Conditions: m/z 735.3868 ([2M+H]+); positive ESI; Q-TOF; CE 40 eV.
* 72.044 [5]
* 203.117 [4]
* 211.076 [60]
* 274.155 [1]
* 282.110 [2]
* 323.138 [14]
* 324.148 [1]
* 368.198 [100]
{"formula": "C21H25N3O3", "fragments": "368.198 C21H26N3O3+; 323.138 C19H19N2O3+; 211.076 C14H11O2+; 203.117 C12H15N2O+; 72.044 C3H6NO+", "smiles": "CN(C)C(=O)N1CCN(C(=O)c2ccc(COc3ccccc3)cc2)CC1"}
